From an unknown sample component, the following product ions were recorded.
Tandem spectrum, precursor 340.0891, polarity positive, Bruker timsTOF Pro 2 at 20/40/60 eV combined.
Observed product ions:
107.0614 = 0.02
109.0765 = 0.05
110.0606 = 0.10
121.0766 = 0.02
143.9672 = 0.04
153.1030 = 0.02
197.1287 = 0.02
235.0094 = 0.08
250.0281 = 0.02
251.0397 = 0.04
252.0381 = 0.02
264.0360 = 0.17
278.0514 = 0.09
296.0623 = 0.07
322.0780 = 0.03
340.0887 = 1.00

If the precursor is [M+H]+, then M = 340.0891 - 1.0073 = 339.0818 Da.
A 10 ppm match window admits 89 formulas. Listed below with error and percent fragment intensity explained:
C15H18ClN3O2S +2.9 ppm, 97%
C14H18N3O3PS +3.5 ppm, 100%
C10H18N3O8P -3.9 ppm, 100%
The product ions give C15H18ClN3O2S and C10H18N3O8P the same support; formula: C15H18ClN3O2S (+2.9 ppm, RDBE 8).
Peak-by-peak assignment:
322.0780 C15H17ClN3OS+, loss of water (H2O)
296.0623 C13H15ClN3OS+, loss of C2H4O
278.0514 C13H13ClN3S+, loss of C2H6O2
264.0360 C12H11ClN3S+, loss of C3H8O2
235.0094 C11H8ClN2S+, loss of C4H11NO2
Substructure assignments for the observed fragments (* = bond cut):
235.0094 *c1nc(-c2ccc(Cl)s2)nc2c1CCC2
Match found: C15H18ClN3O2S / OCCN(CCO)c1nc(-c2ccc(Cl)s2)nc2c1CCC2
Heads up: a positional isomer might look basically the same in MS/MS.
